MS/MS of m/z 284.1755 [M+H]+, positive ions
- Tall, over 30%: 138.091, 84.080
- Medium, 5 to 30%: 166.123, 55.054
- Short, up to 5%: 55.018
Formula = C17H21N3O
Fragments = 166.123 C10H16NO+, 138.091 C8H12NO+, 84.080 C5H10N+, 55.054 C4H7+, 55.018 C3H3O+
Groups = amide; benzene ring; pyrrolidine; imidazole
Smiles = O=C(C1CCC1)N1CCCC1Cn1cnc2ccccc21
Instrument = Orbitrap ID-X
Collision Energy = NCE 60%
